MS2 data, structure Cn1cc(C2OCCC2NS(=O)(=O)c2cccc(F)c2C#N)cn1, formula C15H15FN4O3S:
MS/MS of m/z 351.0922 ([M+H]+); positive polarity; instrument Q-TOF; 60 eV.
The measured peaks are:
>30%: 83.0619 / 95.0614 / 107.0611 / 111.0562 / 119.0618 / 120.0252 / 136.0875 / 148.0311
CCS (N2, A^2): 173.2
